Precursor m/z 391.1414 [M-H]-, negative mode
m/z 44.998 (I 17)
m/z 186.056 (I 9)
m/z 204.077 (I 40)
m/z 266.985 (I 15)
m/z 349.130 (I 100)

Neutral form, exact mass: 392.1485
Which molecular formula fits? C21H20N4O4
Which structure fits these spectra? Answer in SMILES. c12ccccc1CC(c1nc(CC(=O)Nc3ccccc3OC)no1)N2C(C)=O
Instrument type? Orbitrap ID-X
Which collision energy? NCE 30%
